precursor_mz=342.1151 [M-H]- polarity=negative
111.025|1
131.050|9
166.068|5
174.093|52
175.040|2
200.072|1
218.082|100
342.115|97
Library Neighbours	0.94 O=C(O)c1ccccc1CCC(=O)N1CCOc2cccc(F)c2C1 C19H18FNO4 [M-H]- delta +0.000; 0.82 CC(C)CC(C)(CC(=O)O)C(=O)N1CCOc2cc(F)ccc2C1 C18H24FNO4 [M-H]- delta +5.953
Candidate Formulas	C19H18FNO4 (+1.1 ppm), C14H28Cl2NO2P (-3.2 ppm), C13H27Cl2N3OS (-8.2 ppm), C16H22FNO4S (-8.7 ppm); 65 CHNOPSFCl formulas within 10 ppm
Formula	C19H18FNO4
Fragments	218.082 C12H12NO3-, 174.093 C11H12NO-, 131.050 C9H7O-
Smiles	O=C(O)c1ccccc1CCC(=O)N1CCOc2ccc(F)cc2C1
Instrument	Bruker timsTOF Pro 2
Collision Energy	20 eV
Ccs	179.2
